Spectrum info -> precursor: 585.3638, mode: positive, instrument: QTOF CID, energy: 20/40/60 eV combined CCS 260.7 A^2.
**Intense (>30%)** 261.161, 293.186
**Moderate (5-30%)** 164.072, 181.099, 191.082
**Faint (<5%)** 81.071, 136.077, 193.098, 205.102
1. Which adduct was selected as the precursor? [2M+H]+
2. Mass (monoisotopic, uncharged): 292.1787
3. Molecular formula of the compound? C16H24N2O3
4. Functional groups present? amide, methoxy, pyridine
5. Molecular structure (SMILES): COC(C)(CNC(=O)c1cc(O)nc(C(C)C)c1)C1CC1
